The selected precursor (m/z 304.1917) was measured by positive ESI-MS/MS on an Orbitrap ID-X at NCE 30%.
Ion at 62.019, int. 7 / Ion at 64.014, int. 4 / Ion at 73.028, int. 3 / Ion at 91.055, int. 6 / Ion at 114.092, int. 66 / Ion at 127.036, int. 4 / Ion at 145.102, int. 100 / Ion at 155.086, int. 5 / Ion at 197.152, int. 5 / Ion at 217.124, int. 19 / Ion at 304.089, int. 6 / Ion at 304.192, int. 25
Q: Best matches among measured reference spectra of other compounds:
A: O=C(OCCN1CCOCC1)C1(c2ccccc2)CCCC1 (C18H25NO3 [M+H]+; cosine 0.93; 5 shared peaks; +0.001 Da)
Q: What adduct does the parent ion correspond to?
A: [M+H]+
Q: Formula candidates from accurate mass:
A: C11H25N7OS (+1.0 ppm), C18H25NO3 (+3.2 ppm), C16H27F2NS (+3.9 ppm), C8H23F2N7O3 (+4.5 ppm), C16H22FN5 (-4.9 ppm); 6 CHNOPSFCl formulas within 5 ppm
Q: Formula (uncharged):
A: C18H25NO3
Q: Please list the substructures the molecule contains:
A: ester, amide, benzene ring
Q: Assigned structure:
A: CCOC(=O)c1ccc(NC(=O)CCC2CCCCC2)cc1
